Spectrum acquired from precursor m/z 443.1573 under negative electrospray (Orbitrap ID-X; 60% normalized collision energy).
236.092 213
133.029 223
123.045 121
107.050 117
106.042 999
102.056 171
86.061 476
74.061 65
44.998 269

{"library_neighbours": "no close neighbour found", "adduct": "[M+HCOO]-", "neutral_mass": "398.1590", "formula": "C20H22N4O5", "fragments": "236.092 C12H14NO4-; 133.029 C8H5O2-; 123.045 C7H7O2-; 107.050 C7H7O-; 102.056 C4H8NO2-; 86.061 C4H8NO-; 74.061 C3H8NO-; 44.998 CHO2-", "class": "Phenylpropanoids and polyketides / Depsides and depsidones", "smiles": "CN(C)C(=O)COC(=O)Cc1ccc(OC(=O)c2ccc(N=C(N)N)cc2)cc1", "name": "Camostat Mesilate"}
